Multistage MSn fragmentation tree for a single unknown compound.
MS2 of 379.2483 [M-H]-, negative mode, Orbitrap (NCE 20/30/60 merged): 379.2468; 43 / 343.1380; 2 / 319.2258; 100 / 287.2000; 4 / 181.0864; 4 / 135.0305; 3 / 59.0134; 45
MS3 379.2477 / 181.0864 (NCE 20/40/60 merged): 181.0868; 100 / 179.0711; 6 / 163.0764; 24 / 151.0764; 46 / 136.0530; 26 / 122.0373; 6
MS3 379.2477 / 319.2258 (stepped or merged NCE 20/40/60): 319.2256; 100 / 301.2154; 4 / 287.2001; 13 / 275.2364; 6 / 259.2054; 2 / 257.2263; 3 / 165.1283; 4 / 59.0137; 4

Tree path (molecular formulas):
C22H35O5-, minus C12H22O2 gives C10H13O3-
C22H35O5-, minus C2H4O2 gives C20H31O3-
formula	C22H36O5
class	Prenol lipids / Diterpenoids
smiles	CC(=O)OC1C(O)C(C)=C(CCC(C)CC(=O)O)C2(C)CCCC(C)(C)C12
